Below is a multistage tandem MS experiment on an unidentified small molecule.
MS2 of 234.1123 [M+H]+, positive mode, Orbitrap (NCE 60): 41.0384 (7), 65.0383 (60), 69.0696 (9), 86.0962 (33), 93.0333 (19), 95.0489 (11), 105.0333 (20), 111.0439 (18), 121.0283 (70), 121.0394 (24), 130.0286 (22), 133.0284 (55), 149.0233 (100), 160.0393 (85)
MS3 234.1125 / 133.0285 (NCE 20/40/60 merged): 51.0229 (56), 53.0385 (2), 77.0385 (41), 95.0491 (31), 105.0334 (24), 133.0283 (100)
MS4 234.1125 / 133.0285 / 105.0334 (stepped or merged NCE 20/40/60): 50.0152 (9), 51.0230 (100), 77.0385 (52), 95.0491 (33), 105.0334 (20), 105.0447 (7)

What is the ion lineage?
C13H16NO3+, minus C5H11NO gives C8H5O2+, minus CO gives C7H5O+
Which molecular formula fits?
C13H15NO3
Output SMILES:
O=C(O)c1ccccc1C(=O)N1CCCCC1
